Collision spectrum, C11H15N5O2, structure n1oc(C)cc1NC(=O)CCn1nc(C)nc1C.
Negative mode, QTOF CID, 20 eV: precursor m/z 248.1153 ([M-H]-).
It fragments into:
96.0575 83 C4H6N3-
97.0412 100 C4H5N2O-
110.0235 6 C5H4NO2-
151.0528 18 C7H7N2O2-
248.1149 3 C11H14N5O2-
CCS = 163.0
